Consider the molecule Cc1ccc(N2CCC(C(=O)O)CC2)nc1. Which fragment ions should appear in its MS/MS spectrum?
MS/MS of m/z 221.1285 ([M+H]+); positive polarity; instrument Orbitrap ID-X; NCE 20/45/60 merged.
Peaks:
Big peaks (30-100%) | 121.0761 / 221.1285
Mid-size peaks (5-30%) | 110.0602 / 147.0918 / 173.1077 / 175.1231 / 203.1179
Small peaks (0-5%) | 55.0541 / 65.0386 / 67.0542 / 92.0496 / 108.0683 / 109.0760 / 133.0762 / 151.0500 / 185.1075
